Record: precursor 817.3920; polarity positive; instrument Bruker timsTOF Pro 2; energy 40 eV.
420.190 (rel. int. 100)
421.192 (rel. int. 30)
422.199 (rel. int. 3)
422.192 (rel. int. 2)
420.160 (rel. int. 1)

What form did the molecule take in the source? [2M+Na]+
Deduce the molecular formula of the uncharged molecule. C22H27N3O4
Give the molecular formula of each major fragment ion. 420.190 C22H27N3NaO4+
